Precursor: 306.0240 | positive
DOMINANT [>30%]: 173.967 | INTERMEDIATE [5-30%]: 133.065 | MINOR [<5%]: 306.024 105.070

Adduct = [M+H]+
Formula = C13H12BrN3O
Smiles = Brc1cncnc1NC1CCOc2ccccc21
Instrument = Bruker timsTOF Pro 2
Collision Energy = 20 eV
Ccs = 161.8
